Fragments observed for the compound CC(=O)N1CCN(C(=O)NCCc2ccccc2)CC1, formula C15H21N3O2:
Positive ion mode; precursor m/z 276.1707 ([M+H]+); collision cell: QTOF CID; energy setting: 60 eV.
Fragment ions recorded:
70.028 : 95 [C3H4NO+]
70.065 : 199 [C4H8N+]
71.060 : 110 [C3H7N2+]
77.039 : 191 [C6H5+]
79.054 : 129 [C6H7+]
85.078 : 26 [C4H9N2+]
86.059 : 30 [C4H8NO+]
87.092 : 999 [C4H11N2+]
103.054 : 171 [C8H7+]
105.071 : 141 [C8H9+]
112.075 : 21 [C6H10NO+]
113.071 : 133 [C5H9N2O+]
